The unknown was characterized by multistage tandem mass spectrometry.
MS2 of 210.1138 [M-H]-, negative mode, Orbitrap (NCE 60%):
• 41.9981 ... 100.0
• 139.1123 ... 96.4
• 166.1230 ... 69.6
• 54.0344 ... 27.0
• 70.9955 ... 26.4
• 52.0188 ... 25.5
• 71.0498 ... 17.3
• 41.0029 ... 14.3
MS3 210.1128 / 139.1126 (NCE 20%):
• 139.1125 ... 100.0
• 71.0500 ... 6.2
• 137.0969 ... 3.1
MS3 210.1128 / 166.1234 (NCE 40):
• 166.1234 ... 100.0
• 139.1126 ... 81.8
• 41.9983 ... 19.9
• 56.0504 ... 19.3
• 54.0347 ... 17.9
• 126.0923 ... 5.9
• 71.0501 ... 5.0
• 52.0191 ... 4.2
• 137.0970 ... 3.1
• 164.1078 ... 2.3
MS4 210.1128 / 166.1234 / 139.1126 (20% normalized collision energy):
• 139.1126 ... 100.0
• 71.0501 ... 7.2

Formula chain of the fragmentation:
C11H16NO3-, minus C2HNO2 gives C9H15O-
C11H16NO3-, minus CO2 gives C10H16NO-, minus CHN gives C9H15O-
FORMULA	C11H17NO3
SMILES	O=C(O)C1CN(C(=O)C2CCCCC2)C1
